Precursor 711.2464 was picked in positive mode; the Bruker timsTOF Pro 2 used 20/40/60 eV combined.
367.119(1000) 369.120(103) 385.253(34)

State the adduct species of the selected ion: [2M+Na]+
Based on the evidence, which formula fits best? C19H21ClN2O2
